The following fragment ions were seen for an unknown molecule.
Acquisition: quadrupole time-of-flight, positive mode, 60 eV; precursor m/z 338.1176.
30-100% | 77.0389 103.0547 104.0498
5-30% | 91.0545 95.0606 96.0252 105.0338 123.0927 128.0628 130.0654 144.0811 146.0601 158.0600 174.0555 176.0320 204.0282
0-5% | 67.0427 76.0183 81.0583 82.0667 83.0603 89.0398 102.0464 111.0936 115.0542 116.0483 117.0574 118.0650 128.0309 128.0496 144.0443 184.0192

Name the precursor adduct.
[M+H]+
Monoisotopic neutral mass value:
337.1096
Proposed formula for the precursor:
C15H20N3O4S+
Peak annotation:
158.0600 C10H8NO+, 146.0601 C9H8NO+, 130.0654 C9H8N+, 95.0606 C5H7N2+, 77.0389 C6H5+
Which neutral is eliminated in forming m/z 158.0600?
C5H12N2O3S
Suggest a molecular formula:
C15H19N3O4S
SMILES:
CC(NS(=O)(=O)Cc1cc(-c2ccccc2)no1)C(=O)N(C)C
